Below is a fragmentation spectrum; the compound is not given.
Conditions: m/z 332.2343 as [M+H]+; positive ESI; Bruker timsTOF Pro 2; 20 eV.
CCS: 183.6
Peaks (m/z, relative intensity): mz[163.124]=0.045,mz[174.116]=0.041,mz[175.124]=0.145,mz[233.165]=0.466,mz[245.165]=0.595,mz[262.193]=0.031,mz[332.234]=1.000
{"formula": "C19H29N3O2", "smiles": "C1CN(c2ccccc2CNC(=O)C(C)C)CCN1C(=O)C(C)C", "name": "2-methyl-N-({2-[4-(2-methylpropanoyl)piperazin-1-yl]phenyl}methyl)propanamide"}
